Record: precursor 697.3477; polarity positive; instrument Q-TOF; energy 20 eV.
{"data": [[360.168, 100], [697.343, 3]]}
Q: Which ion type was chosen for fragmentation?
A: [2M+Na]+
Q: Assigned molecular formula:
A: C20H23N3O2
Q: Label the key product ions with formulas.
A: 360.168 C20H23N3NaO2+
